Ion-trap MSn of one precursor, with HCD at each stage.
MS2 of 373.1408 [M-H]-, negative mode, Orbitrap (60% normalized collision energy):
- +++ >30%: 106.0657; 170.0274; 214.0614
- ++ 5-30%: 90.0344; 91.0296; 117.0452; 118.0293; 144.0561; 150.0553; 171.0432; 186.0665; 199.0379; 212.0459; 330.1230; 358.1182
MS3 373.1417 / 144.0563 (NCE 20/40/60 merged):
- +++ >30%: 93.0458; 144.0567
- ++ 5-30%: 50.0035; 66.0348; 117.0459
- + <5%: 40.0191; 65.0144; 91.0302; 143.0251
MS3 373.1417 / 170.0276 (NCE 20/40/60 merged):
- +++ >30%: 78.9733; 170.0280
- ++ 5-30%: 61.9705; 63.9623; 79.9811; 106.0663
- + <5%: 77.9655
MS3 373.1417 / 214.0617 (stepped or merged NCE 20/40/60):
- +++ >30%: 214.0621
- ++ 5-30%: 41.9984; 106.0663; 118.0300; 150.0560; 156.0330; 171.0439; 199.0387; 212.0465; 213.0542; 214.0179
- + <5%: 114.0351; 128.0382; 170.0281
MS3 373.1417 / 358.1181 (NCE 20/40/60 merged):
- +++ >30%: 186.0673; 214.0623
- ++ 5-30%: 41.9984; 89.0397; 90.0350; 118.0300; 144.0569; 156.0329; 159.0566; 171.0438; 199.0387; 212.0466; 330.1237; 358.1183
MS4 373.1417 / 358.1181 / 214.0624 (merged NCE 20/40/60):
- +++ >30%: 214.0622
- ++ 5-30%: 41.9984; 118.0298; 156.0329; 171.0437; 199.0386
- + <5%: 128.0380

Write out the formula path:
C20H17N6O2-, minus C12H11N3O2 gives C8H6N3-
C20H17N6O2-, minus C9H9N3 gives C11H8N3O2-
C20H17N6O2-, minus CH3 gives C19H14N6O2-, minus C8H6N3 gives C11H8N3O2-
FORMULA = C20H18N6O2
SMILES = COc1cccc(-c2cc(NC(=O)c3cccc(-n4cccn4)n3)n(C)n2)c1
